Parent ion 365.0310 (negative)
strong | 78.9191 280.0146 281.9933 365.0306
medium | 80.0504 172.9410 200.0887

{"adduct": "[M-H]-", "neutral_mass": "366.0379", "formula": "C16H16BrFN2O2", "fragments": "281.9933 C12H10BrFNO-; 172.9410 C6H3BrF-; 78.9191 Br-", "diagnostic_ions": "78.9191 = bromide", "smiles": "Cc1cc(C(=O)NC(CC2CC2)c2cc(F)cc(Br)c2)on1", "name": "N-[1-(3-bromo-5-fluorophenyl)-2-cyclopropylethyl]-3-methyl-1,2-oxazole-5-carboxamide", "instrument": "Bruker timsTOF Pro 2", "collision_energy": "20/40/60 eV combined", "ccs": "182.1"}
